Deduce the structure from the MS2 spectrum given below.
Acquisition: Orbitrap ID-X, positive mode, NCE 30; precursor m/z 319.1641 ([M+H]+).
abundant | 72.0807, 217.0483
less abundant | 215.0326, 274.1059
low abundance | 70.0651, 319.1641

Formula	C18H23FN2S
Smiles	c1ccc(Sc2ccccc2F)c(CN(C)CCN(C)C)c1
Name	N~1~-{2-[(2-fluorophenyl)sulfanyl]benzyl}-N~1~,N~2~,N~2~-trimethyl-1,2-ethanediamine
